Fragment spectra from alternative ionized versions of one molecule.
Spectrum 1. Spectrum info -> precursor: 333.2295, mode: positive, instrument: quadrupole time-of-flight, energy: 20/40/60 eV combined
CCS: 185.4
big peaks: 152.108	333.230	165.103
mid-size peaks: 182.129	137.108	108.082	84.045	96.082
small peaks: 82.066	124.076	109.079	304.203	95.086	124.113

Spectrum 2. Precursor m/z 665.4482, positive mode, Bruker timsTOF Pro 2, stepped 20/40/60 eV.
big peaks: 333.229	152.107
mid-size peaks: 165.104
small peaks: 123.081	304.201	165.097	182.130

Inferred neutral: 332.2222 from 333.2295 as [M+H]+; 332.2205 from 665.4482 as [2M+H]+
Molecular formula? C18H28N4O2. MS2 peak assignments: from the [2M+H]+ precursor, 333.229 C18H29N4O2+; 165.104 C9H13N2O+; 152.107 C9H14NO+; 123.081 C8H11O+. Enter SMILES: CCc1n[nH]c(=O)c(CNC(=O)C2CC2C2CCNCC2)c1CC.
